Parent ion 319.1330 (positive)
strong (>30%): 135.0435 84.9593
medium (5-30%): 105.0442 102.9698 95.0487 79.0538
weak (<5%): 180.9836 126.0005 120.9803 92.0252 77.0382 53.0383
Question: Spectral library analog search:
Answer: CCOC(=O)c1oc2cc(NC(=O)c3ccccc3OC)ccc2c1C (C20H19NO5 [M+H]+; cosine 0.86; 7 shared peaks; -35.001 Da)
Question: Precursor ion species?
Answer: [M+H]+
Question: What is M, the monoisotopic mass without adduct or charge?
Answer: 318.1256
Question: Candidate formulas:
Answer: C21H18O3 (+0.4 ppm), C16H21F3OS (-2.5 ppm), C16H27ClS2 (+4.6 ppm); 25 CHNOPSFCl formulas within 5 ppm
Question: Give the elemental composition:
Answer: C21H18O3
Question: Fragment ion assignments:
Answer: 135.0435 C8H7O2+, 95.0487 C6H7O+, 79.0538 C6H7+, 77.0382 C6H5+
Question: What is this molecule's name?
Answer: 4'-methyl[1,1'-biphenyl]-4-yl 2-methoxybenzoate
Question: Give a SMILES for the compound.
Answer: COc1ccccc1C(=O)Oc1ccc(-c2ccc(C)cc2)cc1
Question: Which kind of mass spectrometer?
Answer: Orbitrap ID-X
Question: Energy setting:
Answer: NCE 60%
